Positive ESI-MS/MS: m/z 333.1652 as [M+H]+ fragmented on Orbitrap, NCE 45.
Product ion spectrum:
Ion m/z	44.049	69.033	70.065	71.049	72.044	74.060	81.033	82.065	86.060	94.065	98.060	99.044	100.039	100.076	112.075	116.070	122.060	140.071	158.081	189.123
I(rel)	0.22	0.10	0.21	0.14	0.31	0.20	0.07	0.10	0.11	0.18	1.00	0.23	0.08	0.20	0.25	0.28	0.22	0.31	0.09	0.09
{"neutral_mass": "332.1584", "precursor_ion": "C14H25N2O7+", "fragments": "140.071 C7H10NO2+; 116.070 C5H10NO2+; 112.075 C6H10NO+; 98.060 C5H8NO+; 72.044 C3H6NO+", "formula": "C14H24N2O7", "rdbe": "4", "class": "1,4-dioxanes", "groups": "ketone; alcohol; secondary amine", "smiles": "N(C)C1C(O)C(NC)C2OC3(O)C(=O)CC(C)OC3OC2C1O", "name": "Spectinomycin"}
